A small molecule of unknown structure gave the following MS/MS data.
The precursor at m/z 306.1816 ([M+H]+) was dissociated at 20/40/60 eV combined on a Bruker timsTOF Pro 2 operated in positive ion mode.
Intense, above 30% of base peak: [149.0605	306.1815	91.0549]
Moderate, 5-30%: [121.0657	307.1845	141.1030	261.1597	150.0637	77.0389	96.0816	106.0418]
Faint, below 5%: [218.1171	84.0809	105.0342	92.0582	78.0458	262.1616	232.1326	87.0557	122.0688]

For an [M+H]+ ion, the uncharged species has mass 306.1816 - 1.0073 = 305.1743 Da.
There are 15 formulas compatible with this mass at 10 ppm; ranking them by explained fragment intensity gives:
C16H23N3O3 +1.3 ppm, 90%
C13H24FN3O4 -2.5 ppm, 88%
C9H23N9OS -1.0 ppm, 87%
Scoring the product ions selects C16H23N3O3 (mass error +1.3 ppm, RDBE 7).
So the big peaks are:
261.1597 C15H21N2O2+, loss of formamide (or NH3 + CO) (CH3NO)
218.1171 C13H16NO2+, loss of C3H8N2O
149.0605 C9H9O2+, loss of C7H15N3O
141.1030 C7H13N2O+, loss of C9H11NO2
121.0657 C8H9O+, loss of C8H15N3O2
96.0816 C6H10N+, loss of C10H14N2O3
91.0549 C7H7+, loss of C9H17N3O3
84.0809 C5H10N+, loss of C11H14N2O3; tetrahydropyridinium (piperidine type)
77.0389 C6H5+, loss of C10H19N3O3; phenyl
Product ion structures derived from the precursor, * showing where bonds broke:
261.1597 *CN1CCC(NC(=O)c2ccc(C)c(OC)c2)CC1
149.0605 *C(=O)c1ccc(C)c(OC)c1
141.1030 *C1CCN(CC(N)=O)CC1
121.0657 *c1ccc(C)c(OC)c1
So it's c1(C)ccc(C(=O)NC2CCN(CC(N)=O)CC2)cc1OC, which fits C16H23N3O3.
